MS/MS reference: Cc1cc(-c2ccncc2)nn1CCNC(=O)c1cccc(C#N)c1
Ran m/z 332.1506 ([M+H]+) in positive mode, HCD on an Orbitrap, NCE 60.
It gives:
160.087   100
117.057   35
130.028   32
132.080   14
173.071   13
130.065   8
172.087   8
186.102   6
115.054   3
105.070   3
